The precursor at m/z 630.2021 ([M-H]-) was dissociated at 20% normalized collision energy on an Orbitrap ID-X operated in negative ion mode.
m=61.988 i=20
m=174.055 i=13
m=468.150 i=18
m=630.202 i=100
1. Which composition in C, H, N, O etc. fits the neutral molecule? C27H37NO16
2. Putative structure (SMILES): c1ccc2c(CC(=O)O)cn(C3OCC(OC4OC(CO)C(O)C(O)C4O)C(O)C3OC3OC(CO)C(O)C(O)C3O)c2c1
